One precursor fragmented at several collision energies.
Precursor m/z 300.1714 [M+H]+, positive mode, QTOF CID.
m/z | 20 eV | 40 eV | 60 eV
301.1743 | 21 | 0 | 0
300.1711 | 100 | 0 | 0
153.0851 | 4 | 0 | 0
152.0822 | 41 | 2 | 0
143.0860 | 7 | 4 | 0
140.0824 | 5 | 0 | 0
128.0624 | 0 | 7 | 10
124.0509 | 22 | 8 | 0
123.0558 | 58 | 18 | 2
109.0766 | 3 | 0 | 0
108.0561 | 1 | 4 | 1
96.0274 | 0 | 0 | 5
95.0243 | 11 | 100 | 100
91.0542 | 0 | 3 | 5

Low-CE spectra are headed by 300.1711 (C17H22N3O2+); high-CE spectra are headed by 95.0243 (C4H3N2O+).
Give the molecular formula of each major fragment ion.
152.0822 C7H10N3O+; 124.0509 C5H6N3O+; 123.0558 C6H7N2O+; 95.0243 C4H3N2O+
Give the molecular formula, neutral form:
C17H21N3O2
Translate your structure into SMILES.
CCn1nccc1C(=O)NCC1CCOC1c1ccccc1
